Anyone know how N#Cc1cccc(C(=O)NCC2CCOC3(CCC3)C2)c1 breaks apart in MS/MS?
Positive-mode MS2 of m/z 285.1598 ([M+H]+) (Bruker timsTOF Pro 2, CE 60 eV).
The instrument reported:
over 30% at m/z 102.0346 [C7H4N+].
5 to 30% at m/z 75.0231 [C6H3+]	76.0190	77.0386 [C6H5+]	79.0552 [C6H7+]	91.0553 [C7H7+]	93.0707 [C7H9+]	130.0299 [C8H4NO+]	130.0411 [C9H6O+].
up to 5% at m/z 65.0384 [C5H5+]	67.0550 [C5H7+]	74.0145 [C6H2+]	95.0855 [C7H11+].
Ion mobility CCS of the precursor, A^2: 171.0
